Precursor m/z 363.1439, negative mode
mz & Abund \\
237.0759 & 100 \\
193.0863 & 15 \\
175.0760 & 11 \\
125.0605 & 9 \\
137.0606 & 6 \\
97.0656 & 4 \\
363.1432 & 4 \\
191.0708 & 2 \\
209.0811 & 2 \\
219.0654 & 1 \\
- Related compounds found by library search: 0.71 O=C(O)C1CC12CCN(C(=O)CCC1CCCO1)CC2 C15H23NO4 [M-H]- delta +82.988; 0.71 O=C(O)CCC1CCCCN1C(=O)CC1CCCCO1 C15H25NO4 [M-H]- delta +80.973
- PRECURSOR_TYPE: [M-H]-
- Determine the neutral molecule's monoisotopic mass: 364.1522
- Molecular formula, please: C19H24O7
- Looking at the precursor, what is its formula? C19H23O7-
- What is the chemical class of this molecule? Zearalenones
- Proposed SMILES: COc1cc(O)c2c(c1)CCCC(O)C(O)C(=O)C=CCC(C)OC2=O
- MS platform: Orbitrap ID-X
- Collision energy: NCE 30
